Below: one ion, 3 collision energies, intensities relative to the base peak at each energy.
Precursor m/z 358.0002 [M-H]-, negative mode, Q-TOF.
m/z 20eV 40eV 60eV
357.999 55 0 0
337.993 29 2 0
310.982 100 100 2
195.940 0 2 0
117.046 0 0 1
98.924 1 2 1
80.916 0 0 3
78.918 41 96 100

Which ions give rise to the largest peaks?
337.993 C16H9BrN3O-, 78.918 Br-
Write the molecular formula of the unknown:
C16H11BrFN3O
Any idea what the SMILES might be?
O=C(Nc1ccc(Br)cc1F)c1cccc(-n2cccn2)c1
